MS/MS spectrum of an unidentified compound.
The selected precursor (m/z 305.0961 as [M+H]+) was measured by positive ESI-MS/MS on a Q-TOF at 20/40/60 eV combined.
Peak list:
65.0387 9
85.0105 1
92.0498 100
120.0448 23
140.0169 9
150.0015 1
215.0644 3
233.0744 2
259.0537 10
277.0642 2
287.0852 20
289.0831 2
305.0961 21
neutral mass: 304.0882
precursor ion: C15H17N2O3S+
fragments: 287.0852 C15H15N2O2S+, 120.0448 C7H6NO+, 92.0498 C6H6N+
neutral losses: H2O (water) to 287.0852
formula: C15H16N2O3S
rdbe: 9
groups: ester; amide; pyridine; thiophene
smiles: CCOC(=O)c1sc(NC(=O)c2cccc(C)n2)cc1C
